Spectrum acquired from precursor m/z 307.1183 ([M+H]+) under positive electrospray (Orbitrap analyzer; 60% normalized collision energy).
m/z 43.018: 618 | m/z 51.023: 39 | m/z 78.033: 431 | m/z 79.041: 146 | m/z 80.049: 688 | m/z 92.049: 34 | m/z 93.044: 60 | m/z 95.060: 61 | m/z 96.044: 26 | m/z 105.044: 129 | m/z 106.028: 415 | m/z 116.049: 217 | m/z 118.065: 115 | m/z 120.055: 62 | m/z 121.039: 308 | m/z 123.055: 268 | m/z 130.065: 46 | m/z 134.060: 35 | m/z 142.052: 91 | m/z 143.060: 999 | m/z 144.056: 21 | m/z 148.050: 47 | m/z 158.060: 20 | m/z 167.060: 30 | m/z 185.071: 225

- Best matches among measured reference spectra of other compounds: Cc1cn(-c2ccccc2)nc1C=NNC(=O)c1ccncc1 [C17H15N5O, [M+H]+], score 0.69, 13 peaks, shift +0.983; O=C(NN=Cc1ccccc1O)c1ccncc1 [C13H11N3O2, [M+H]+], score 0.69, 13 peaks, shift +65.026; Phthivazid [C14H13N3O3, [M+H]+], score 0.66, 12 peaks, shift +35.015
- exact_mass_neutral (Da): 306.1117
- Candidate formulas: C9H18N6O4S (0.0 ppm), C11H21F3O4S (-0.8 ppm), C12H14F4N4O (+2.1 ppm), C17H14N4O2 (-2.1 ppm), C12H22F4S2 (+3.7 ppm); 22 CHNOPSFCl formulas within 5 ppm
- Which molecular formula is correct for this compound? C17H14N4O2
- What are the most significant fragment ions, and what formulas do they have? 185.071 C11H9N2O+; 143.060 C9H7N2+; 123.055 C6H7N2O+; 121.039 C6H5N2O+; 106.028 C6H4NO+; 80.049 C5H6N+; 78.033 C5H4N+; 43.018 C2H3O+
- Best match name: N'-[(5-acetyl-1H-indol-3-yl)methylene]isonicotinohydrazide
- SMILES: CC(=O)c1ccc2[nH]cc(C=NNC(=O)c3ccncc3)c2c1
